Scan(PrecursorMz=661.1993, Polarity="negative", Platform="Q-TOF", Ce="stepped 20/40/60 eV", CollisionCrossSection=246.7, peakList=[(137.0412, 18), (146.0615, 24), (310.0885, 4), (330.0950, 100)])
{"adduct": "[2M-H]-", "formula": "C18H15F2NO3", "precursor_ion": "C36H29F4N2O6-", "smiles": "O=C(O)CC(NC(=O)C1Cc2ccccc21)c1ccc(F)cc1F", "name": "3-({bicyclo[4.2.0]octa-1,3,5-trien-7-yl}formamido)-3-(2,4-difluorophenyl)propanoic acid"}
